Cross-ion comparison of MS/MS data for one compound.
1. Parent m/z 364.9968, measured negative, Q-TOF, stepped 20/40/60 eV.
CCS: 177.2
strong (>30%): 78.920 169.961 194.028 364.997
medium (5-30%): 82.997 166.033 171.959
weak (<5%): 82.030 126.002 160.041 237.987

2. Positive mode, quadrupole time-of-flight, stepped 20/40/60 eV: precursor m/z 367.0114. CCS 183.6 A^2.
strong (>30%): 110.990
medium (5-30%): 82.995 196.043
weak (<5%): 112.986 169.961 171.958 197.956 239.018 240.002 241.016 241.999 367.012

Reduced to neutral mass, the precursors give 366.0041 from 364.9968 as [M-H]-, 366.0041 from 367.0114 as [M+H]+.
What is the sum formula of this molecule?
C15H15BrN2O2S
Identify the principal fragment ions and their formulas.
from the [M-H]- precursor, 194.028 C9H8NO2S-, 169.961 C6H5BrN-, 166.033 C8H8NOS-, 82.997 C4H3S-, 78.920 Br-
Putative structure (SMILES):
O=C(CCCNC(=O)c1ccsc1)Nc1ccc(Br)cc1
